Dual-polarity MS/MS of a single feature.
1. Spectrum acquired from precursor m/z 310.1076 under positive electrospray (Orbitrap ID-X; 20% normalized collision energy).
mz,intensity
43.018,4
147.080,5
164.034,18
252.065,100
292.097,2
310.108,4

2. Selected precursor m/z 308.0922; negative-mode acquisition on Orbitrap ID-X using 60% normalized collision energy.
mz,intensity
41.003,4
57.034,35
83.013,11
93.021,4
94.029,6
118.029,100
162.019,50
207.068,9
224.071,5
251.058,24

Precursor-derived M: 309.1003 from 310.1076 as [M+H]+; 309.0995 from 308.0922 as [M-H]-.
Formula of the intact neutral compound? C18H15NO4. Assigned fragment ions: from the [M-H]- precursor, 251.058 C15H9NO3-; 224.071 C14H10NO2-; 162.019 C8H4NO3-; 118.029 C7H4NO-; 57.034 C3H5O-. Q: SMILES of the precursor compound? CC(=O)CC(c1ccccc1)c1c(O)c2ncccc2oc1=O.
